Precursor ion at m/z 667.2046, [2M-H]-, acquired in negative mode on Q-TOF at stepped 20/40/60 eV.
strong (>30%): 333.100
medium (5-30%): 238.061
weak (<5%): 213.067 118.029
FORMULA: C18H14N4O3
SMILES: N(C(=O)c1ccc(NC(=O)c2cc[nH]c(=O)c2)cc1)c1cccnc1
NAME: 2-oxo-N-{4-[(pyridin-3-yl)carbamoyl]phenyl}-1,2-dihydropyridine-4-carboxamide
